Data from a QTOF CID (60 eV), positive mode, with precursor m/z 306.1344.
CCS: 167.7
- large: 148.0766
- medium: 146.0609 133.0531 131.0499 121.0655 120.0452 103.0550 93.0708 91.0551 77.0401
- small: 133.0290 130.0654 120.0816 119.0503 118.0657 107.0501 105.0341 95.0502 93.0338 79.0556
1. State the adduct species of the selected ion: [M+H]+
2. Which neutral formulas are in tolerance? C9H19N7O3S (+0.4 ppm), C16H19NO5 (+2.6 ppm), C11H20ClF4N3 (-3.5 ppm), C10H20N5O4P (+6.0 ppm); 29 CHNOPSFCl formulas within 10 ppm
3. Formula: C16H19NO5
4. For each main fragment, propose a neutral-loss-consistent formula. 148.0766 C9H10NO+, 131.0499 C9H7O+, 103.0550 C8H7+
5. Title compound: 4-[2-(1-hydroxycyclobutyl)acetyl]-2,3,4,5-tetrahydro-1,4-benzoxazepine-5-carboxylic acid
6. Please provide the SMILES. O=C(O)C1c2ccccc2OCCN1C(=O)CC1(O)CCC1
